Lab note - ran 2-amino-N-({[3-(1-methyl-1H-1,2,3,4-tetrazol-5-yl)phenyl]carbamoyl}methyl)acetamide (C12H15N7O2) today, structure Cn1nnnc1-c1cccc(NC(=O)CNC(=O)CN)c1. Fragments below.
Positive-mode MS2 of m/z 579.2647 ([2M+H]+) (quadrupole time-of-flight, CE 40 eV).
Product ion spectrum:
176.0936 100
290.1357 36
115.0528 13
107.0581 12
87.0557 11
178.0975 5
133.0749 5
177.0923 3
CCS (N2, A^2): 223.7
